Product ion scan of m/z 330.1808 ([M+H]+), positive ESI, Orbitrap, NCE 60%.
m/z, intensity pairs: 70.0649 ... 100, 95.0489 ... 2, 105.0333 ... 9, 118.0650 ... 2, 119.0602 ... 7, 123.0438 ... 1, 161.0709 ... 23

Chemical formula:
C18H23N3O3
Deduced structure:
c1(CC2CCCN2C(=O)OC(C)(C)C)nnc(-c2ccccc2)o1
